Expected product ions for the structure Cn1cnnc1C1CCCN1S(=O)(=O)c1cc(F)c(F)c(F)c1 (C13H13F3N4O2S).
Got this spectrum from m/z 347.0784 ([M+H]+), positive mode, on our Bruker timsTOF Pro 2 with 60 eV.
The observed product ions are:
strong (>30%): 159.017 131.011 [C6H2F3+]
medium (5-30%): 194.973 [C6H2F3O2S+] 84.056 [C3H6N3+] 81.014
weak (<5%): 150.983 [C5H2F3S+] 129.015
Ion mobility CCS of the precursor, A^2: 172.4
